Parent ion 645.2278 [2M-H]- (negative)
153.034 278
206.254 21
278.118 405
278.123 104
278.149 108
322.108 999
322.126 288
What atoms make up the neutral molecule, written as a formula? C16H18FNO5. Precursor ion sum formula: C32H35F2N2O10-. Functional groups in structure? carboxylic acid; ester; amide; methoxy; benzene ring; piperidine; aryl fluoride. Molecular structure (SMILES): COC(=O)c1cc(F)cc(C(=O)N2CCCC(C)C2C(=O)O)c1. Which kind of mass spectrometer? Bruker timsTOF Pro 2. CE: 20/40/60 eV combined. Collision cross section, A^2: 230.2.
